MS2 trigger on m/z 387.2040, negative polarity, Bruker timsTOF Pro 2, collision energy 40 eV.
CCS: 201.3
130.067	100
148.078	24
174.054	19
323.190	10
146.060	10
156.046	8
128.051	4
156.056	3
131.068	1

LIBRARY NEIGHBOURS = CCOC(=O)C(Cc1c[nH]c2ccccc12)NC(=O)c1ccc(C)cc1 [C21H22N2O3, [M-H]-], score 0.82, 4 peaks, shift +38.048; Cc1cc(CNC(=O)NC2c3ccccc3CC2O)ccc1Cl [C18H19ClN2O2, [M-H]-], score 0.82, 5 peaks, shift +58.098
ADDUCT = [M+HCOO]-
CANDIDATE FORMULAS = C19H26N4O2 (+0.6 ppm), C12H26N10S (-1.4 ppm), C18H30O6 (+4.6 ppm), C13H28F2N4O4 (-6.0 ppm), C12H31FN6S2 (+6.5 ppm); 33 CHNOPSFCl formulas within 10 ppm
FORMULA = C19H26N4O2
NAME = 3-[5-ethyl-1-(2-methylpropyl)-1H-pyrazol-4-yl]-1-(2-hydroxy-2,3-dihydro-1H-inden-1-yl)urea
SMILES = CCc1c(NC(=O)NC2c3ccccc3CC2O)cnn1CC(C)C
